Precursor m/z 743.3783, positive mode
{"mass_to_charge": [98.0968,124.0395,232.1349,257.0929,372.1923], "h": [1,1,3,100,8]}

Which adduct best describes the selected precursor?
[2M+H]+
So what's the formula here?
C20H25N3O4
Inferred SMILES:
Cc1noc(C)c1C(=O)NCc1ccc(C(=O)N2CC(C)OC(C)C2)cc1
Instrument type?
Bruker timsTOF Pro 2
CE:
60 eV
CCS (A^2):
267.5
